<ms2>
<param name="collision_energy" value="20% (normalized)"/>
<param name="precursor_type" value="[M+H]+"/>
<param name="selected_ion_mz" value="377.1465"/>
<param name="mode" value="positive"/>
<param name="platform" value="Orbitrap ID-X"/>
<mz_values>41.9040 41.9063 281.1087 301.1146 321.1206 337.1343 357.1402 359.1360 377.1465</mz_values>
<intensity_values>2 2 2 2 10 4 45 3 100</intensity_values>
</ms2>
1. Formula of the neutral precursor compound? C20H19F3N2O2
2. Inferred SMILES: CCC(=O)N1CCCc2ccc(NC(=O)c3ccccc3C(F)(F)F)cc21
